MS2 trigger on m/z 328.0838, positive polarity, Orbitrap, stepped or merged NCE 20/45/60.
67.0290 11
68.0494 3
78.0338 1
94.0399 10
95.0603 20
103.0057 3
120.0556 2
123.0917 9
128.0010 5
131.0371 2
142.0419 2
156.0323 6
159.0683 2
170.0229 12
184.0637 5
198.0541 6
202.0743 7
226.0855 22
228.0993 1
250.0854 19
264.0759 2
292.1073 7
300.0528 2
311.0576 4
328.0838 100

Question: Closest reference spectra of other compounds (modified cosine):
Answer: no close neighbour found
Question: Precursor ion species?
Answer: [M+H]+
Question: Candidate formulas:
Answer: C12H15Cl2N7 (-0.2 ppm), C16H14N3O3P (-2.3 ppm), C9H11FN9O2P (+2.4 ppm), C17H14ClN3O2 (-2.8 ppm), C10H19ClFN5S2 (+3.3 ppm); 37 CHNOPSFCl formulas within 5 ppm
Question: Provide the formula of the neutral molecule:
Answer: C12H15Cl2N7
Question: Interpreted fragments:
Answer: 292.1073 C12H15ClN7+; 184.0637 C8H11ClN3+; 156.0323 C6H7ClN3+; 128.0010 C4H3ClN3+; 94.0399 C4H4N3+
Question: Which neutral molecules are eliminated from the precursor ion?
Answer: ClH (hydrogen chloride) to 292.1073
Question: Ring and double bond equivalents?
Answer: 8
Question: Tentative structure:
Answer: CCN(CC)c1cc(Cl)nc(Nc2cc(Cl)nc(N)n2)n1
